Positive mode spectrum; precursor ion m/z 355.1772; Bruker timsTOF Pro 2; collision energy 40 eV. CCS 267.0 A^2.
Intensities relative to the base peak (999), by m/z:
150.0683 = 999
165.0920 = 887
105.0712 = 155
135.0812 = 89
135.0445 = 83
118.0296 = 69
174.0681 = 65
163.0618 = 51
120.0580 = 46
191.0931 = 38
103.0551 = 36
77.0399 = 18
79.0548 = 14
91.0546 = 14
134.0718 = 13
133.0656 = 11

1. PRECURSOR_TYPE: [M+H]+
2. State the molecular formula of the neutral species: C19H22N4O3
3. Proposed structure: CCn1nnc2cc(C(=O)NC(C)c3cc(OC)ccc3OC)ccc21
4. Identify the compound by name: N-[1-(2,5-dimethoxyphenyl)ethyl]-1-ethyl-1H-1,2,3-benzotriazole-5-carboxamide
